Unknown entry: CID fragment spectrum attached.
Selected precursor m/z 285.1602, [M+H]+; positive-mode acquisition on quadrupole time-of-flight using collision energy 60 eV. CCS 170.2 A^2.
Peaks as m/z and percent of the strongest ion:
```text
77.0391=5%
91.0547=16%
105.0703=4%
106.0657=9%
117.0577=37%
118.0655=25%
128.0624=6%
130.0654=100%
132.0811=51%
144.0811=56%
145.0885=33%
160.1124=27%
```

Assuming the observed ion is [M+H]+, M is 285.1602 - 1.0073 = 284.1529 Da.
23 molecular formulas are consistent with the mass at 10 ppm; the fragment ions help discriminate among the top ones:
C10H20N8S -0.8 ppm, 93%
C17H20N2O2 +1.6 ppm, 100%
C7H18F2N8O2 +3.0 ppm, 90%
C10H17FN8O +7.0 ppm, 100%
Equal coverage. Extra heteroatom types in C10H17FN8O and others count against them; C17H20N2O2 stands (+1.6 ppm, RDBE 9).
Explained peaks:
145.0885 C10H11N+, loss of C7H10NO2
144.0811 C10H10N+, loss of C7H11NO2
132.0811 C9H10N+, loss of C8H11NO2
130.0654 C9H8N+, loss of C8H13NO2
117.0577 C8H7N+, loss of C9H14NO2
Substructures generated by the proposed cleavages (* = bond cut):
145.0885 *N1CC(C)(C)c2ccccc21
144.0811 *N1CC(C)(C)c2ccccc21
Our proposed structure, CC1(C)CN(Cc2noc3c2COCC3)c2ccccc21, matches the formula C17H20N2O2.
